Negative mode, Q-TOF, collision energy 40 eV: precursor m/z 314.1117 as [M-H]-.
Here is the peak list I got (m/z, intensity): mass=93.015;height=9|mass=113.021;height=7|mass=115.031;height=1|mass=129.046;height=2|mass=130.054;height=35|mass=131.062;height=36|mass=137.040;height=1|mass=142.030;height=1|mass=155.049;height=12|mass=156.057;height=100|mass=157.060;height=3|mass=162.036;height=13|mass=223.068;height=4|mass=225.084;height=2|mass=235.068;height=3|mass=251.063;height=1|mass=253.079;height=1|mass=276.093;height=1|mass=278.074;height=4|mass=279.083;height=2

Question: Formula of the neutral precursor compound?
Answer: C17H15F2N3O
Question: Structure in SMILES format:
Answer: O=C(NC(C)c1ccc(F)cc1F)c1ccc2cncn2c1C
